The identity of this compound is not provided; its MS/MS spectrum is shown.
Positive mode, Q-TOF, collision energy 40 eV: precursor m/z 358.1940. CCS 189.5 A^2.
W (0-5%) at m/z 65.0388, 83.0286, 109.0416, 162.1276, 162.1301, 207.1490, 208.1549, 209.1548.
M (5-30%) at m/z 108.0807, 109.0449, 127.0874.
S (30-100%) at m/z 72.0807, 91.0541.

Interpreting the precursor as [M+H]+ gives M = 358.1940 - 1.0073, i.e. 357.1867 Da.
Considering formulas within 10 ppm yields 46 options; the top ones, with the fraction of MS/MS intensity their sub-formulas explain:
C17H25F2N3O3 +0.9 ppm, 100%
C20H27N3OS -2.1 ppm, 100%
C20H24FN3O2 +4.1 ppm, 100%
Fragment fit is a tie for C20H24FN3O2 and C17H25F2N3O3. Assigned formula C20H24FN3O2 (+4.1 ppm, RDBE 10).
Identify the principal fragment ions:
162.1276 C11H16N+, loss of C9H9FN2O2
127.0874 C6H11N2O+, loss of C14H14FNO
109.0449 C7H6F+, loss of C13H19N3O2; fluorobenzyl
108.0807 C7H10N+, loss of C13H15FN2O2
91.0541 C7H7+, loss of C13H18FN3O2; benzyl/tropylium
72.0807 C4H10N+, loss of C16H15FN2O2
65.0388 C5H5+, loss of C15H20FN3O2
The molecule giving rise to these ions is CCCC(NC(=O)NCc1ccc(F)cc1)C(=O)NCc1ccccc1 (C20H24FN3O2).
